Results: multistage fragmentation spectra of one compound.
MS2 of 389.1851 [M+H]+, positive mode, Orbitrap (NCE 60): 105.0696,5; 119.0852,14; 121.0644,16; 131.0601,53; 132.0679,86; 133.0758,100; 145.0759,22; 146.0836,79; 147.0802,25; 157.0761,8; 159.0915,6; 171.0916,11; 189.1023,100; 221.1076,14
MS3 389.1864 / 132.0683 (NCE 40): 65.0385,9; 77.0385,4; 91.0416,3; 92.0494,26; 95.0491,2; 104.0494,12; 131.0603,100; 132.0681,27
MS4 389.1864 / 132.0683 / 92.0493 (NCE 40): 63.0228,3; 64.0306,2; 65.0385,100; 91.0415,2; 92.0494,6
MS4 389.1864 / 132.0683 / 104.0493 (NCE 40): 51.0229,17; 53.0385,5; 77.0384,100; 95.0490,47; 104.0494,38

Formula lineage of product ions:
C24H25N2O3+, minus C16H17O3 gives C8H8N2+, minus C2H2N gives C6H6N+
C24H25N2O3+, minus C16H17O3 gives C8H8N2+, minus CH2N gives C7H6N+
{"formula": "C24H24N2O3", "smiles": "Cc1ccc(OCC(O)Cn2c(COc3ccccc3)nc3ccccc32)cc1"}
